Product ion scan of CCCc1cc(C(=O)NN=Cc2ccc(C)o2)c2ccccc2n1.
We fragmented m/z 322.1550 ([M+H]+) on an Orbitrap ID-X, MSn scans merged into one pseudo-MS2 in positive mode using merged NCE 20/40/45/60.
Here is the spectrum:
strong (>30%): 322.155 [C19H20N3O2+] 184.063 [C11H8N2O+] 172.112 [C12H14N+] 143.073 [C10H9N+] 213.102 [C13H13N2O+]
medium (5-30%): 171.104 [C12H13N+] 155.060 [C10H7N2+] 215.118 [C13H15N2O+]
